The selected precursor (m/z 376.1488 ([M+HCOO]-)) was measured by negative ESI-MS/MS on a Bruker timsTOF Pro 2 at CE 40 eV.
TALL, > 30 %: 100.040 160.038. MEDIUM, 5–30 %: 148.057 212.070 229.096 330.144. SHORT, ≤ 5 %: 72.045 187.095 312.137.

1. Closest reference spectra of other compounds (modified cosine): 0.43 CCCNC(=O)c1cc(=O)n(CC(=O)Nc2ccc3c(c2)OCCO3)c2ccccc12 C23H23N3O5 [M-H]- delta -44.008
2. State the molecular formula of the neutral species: C15H20F3N3O2
3. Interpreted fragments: 330.144 C15H19F3N3O2-; 229.096 C11H12F3N2-; 160.038 C7H5F3N-; 148.057 C9H7FN-; 100.040 C4H6NO2-
4. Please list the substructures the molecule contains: alcohol, aniline nitrogen, urea, benzene ring, pyrrolidine, trifluoromethyl
5. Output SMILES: CC(O)CNC(=O)NC1CCN(c2ccccc2C(F)(F)F)C1
